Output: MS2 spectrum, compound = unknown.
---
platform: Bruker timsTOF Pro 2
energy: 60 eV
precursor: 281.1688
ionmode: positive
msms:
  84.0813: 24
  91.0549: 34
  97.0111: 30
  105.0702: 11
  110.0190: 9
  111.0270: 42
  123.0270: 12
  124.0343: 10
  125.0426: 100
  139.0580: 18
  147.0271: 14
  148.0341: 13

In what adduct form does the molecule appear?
[M+H]+
Assigned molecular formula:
C15H24N2OS
Functional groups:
amide; primary amine; pyrrolidine; thiophene
Output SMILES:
Cc1cc(CCCC(=O)N2CCC(CN)C2)c(C)s1
